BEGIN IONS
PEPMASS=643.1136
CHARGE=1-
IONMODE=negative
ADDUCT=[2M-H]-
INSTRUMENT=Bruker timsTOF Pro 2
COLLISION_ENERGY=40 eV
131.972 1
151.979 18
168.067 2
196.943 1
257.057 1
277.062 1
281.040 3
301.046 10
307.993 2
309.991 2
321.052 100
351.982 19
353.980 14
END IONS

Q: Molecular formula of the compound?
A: C12H13F3N2O3S
Q: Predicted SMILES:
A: CCC(NC(=O)C1CC1C(=O)O)c1nc(C(F)(F)F)cs1
